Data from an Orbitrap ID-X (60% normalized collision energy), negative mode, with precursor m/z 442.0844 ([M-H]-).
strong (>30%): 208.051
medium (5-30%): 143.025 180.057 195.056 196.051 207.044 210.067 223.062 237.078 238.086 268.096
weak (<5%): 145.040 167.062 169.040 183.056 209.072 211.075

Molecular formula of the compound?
C21H19Cl2N5O2
Composition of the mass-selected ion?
C21H18Cl2N5O2-
Classification:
Indazoles
Structure, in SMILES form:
CC(Oc1ccc2[nH]nc(C=Cc3cnn(CCO)c3)c2c1)c1c(Cl)cncc1Cl
